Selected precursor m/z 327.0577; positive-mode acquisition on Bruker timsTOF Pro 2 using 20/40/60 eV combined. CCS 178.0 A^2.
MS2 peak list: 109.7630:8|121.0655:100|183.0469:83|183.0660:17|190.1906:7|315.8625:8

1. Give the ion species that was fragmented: [M+H]+
2. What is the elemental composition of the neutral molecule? C14H15ClN2O3S
3. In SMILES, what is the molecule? CC(NC(=O)c1cc(Cl)c[nH]1)c1ccc(S(C)(=O)=O)cc1
